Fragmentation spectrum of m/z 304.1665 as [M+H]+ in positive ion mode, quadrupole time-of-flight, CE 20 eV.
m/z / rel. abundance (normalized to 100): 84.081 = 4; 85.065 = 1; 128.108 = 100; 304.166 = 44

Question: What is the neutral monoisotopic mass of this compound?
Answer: 303.1583
Question: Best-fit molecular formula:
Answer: C16H21N3O3
Question: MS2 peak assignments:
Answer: 128.108 C7H14NO+; 84.081 C5H10N+
Question: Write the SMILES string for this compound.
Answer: CN(CC(=O)N1CC(=O)Nc2ccccc21)CC1CCCO1
Question: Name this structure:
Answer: 4-{2-[methyl({[(2S)-oxolan-2-yl]methyl})amino]acetyl}-1,2,3,4-tetrahydroquinoxalin-2-one
